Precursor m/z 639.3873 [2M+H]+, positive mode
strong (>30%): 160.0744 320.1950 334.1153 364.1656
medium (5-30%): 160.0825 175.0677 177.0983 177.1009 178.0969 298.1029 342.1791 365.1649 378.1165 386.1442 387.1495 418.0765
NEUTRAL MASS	319.1896
FORMULA	C17H25N3O3
PRECURSOR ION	C34H51N6O6+
SMILES	CC(=O)NCC(=O)NCC(=O)NC(C)Cc1ccc(C)cc1C
NAME	N-({[1-(2,4-dimethylphenyl)propan-2-yl]carbamoyl}methyl)-2-acetamidoacetamide
INSTRUMENT	Bruker timsTOF Pro 2
COLLISION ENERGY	20/40/60 eV combined
